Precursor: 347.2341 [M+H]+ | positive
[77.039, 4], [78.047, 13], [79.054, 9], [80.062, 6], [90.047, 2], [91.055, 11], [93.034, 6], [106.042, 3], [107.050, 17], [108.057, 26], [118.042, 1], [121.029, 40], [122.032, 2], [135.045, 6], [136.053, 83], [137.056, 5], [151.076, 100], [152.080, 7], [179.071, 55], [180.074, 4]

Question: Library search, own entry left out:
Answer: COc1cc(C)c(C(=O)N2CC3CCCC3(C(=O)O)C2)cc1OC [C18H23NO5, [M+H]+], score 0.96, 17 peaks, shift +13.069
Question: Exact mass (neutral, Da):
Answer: 346.2256
Question: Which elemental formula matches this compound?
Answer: C20H30N2O3
Question: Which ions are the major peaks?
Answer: 179.071 C10H11O3+, 151.076 C9H11O2+, 136.053 C8H8O2+, 108.057 C7H8O+, 107.050 C7H7O+, 91.055 C7H7+, 79.054 C6H7+, 78.047 C6H6+
Question: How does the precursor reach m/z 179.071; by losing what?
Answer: C10H20N2
Question: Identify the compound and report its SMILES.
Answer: O(C)c1cc(C)c(C(=O)NC2CCN(C3CCCC3)CC2)cc1OC
Question: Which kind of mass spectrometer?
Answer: Bruker timsTOF Pro 2
Question: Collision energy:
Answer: 60 eV
Question: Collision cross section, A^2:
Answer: 190.1
